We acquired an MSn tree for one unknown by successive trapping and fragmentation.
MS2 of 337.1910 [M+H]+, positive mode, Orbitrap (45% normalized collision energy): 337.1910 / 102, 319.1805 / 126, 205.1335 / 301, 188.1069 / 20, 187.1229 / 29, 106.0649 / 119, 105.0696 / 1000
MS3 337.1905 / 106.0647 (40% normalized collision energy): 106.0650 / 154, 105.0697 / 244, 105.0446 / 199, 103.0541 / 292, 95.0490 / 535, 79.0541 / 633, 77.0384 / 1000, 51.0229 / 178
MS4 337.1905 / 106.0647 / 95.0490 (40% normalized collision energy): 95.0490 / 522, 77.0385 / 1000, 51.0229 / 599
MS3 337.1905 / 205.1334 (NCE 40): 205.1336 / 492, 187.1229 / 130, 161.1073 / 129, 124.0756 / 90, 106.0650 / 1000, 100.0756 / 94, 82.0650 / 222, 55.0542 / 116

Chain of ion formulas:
C21H25N2O2+, minus C14H17NO2 gives C7H8N+
C21H25N2O2+, minus C9H8O gives C12H17N2O+
Anyone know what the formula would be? C21H24N2O2
Best-matching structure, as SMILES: Cc1cccc(CC(=O)Nc2ccc(C)c(N3CCCCC3=O)c2)c1
